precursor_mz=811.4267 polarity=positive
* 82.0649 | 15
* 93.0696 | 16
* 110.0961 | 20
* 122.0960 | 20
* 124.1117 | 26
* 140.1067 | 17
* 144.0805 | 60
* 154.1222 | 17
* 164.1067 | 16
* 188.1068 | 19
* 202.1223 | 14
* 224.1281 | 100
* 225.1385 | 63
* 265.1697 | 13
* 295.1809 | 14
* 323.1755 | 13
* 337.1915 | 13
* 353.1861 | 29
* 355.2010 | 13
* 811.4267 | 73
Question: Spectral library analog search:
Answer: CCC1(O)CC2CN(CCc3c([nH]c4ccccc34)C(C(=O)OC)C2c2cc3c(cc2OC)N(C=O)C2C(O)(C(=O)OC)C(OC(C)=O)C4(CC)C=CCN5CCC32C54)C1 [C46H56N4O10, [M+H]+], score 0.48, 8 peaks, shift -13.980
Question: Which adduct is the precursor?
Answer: [M+H]+
Question: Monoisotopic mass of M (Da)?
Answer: 810.4204
Question: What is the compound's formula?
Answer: C46H58N4O9
Question: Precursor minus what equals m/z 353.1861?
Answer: C25H34N2O6
Question: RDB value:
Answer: 20
Question: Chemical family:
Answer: Alkaloids and derivatives > Vinca alkaloids
Question: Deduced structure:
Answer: COC(=O)C1(O)C(OC(C)=O)C2(CC)C=CCN3CCC4(c5cc(C6(C(=O)OC)CC7CN(CCc8c6[nH]c6ccccc86)CC(O)(CC)C7)c(OC)cc5N(C)C14)C32
Question: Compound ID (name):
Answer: vinblastine
Question: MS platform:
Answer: Orbitrap ID-X, MSn scans merged into one pseudo-MS2
Question: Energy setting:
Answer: merged NCE 20/40/45/60
